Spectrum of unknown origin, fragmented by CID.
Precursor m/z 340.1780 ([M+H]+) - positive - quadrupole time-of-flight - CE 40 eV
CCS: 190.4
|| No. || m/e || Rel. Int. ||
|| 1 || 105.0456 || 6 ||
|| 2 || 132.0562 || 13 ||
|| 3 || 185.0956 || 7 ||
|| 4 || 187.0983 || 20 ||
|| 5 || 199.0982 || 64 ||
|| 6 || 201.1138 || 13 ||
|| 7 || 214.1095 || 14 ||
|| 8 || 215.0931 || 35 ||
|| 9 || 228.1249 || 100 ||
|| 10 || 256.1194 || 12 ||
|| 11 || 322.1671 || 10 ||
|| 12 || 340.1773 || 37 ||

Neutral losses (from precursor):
H2O (water) to 322.1671
MolecularFormula:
C18H21N5O2
Predicted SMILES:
Cc1cc(C)n(-c2ccc(-c3noc(CC4(O)CCCC4)n3)cn2)n1
What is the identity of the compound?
1-({3-[6-(3,5-dimethyl-1H-pyrazol-1-yl)pyridin-3-yl]-1,2,4-oxadiazol-5-yl}methyl)cyclopentan-1-ol
